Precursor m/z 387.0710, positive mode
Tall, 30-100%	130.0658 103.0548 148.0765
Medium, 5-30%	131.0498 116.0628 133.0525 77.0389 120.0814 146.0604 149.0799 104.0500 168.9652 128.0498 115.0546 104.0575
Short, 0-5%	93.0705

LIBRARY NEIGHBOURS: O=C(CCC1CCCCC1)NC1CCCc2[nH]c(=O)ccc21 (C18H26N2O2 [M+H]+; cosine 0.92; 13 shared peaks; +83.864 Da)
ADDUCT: [M+H]+
FORMULA: C19H19BrN2O2
FRAGMENTS: 148.0765 C9H10NO+, 146.0604 C9H8NO+, 133.0525 C8H7NO+, 131.0498 C9H7O+, 130.0658 C9H8N+, 120.0814 C8H10N+, 116.0628 C9H8+, 77.0389 C6H5+
SMILES: O=C(NC1CCCc2[nH]c(=O)ccc21)C1(c2cccc(Br)c2)CC1
NAME: 1-(3-bromophenyl)-N-(2-oxo-1,2,5,6,7,8-hexahydroquinolin-5-yl)cyclopropane-1-carboxamide
INSTRUMENT: Bruker timsTOF Pro 2
COLLISION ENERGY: 60 eV
CCS: 188.5
